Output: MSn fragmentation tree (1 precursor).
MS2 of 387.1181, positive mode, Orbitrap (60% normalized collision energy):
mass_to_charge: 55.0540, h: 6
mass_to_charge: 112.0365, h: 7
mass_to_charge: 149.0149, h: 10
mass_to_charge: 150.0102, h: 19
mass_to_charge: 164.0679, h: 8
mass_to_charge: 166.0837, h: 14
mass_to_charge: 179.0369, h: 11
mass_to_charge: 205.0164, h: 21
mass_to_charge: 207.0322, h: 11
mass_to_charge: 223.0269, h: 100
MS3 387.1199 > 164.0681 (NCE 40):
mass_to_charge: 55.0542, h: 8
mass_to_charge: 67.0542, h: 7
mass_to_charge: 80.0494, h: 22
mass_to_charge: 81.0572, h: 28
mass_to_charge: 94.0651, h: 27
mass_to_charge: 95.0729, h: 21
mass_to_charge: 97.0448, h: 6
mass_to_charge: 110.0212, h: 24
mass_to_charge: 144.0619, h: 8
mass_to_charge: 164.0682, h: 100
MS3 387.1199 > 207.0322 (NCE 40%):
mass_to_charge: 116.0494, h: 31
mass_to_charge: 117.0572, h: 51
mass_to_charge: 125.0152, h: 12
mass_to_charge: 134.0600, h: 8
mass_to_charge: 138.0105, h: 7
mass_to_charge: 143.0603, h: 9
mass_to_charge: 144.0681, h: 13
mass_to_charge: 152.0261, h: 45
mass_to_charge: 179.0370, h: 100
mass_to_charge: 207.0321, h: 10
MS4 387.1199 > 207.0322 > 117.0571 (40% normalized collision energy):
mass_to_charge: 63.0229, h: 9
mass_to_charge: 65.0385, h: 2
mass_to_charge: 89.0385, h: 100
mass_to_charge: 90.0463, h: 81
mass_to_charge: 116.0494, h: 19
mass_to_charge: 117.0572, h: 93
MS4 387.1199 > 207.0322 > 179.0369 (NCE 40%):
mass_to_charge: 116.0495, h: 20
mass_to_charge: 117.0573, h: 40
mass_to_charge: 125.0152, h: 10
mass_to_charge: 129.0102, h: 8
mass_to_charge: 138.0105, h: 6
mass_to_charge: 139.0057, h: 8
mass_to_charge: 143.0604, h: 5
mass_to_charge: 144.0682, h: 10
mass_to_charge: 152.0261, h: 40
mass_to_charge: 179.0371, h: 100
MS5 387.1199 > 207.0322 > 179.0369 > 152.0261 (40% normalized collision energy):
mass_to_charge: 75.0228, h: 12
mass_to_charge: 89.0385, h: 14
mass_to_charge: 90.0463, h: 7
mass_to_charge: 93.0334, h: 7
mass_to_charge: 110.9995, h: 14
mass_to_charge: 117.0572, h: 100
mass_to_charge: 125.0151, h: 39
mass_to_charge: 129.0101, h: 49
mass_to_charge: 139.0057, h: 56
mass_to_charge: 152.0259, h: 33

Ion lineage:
C17H19ClF3N4O+ -(C10H10ClN3O)-> C7H9F3N+
C17H19ClF3N4O+ -(C7H11F3N2)-> C10H8ClN2O+ -(CO)-> C9H8ClN2+ -(CHN)-> C8H7ClN+
Precursor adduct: [M+H]+
So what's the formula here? C17H18ClF3N4O
Candidate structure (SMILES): O=C(NCC1CCN(CC(F)(F)F)C1)c1cc(-c2ccccc2Cl)n[nH]1
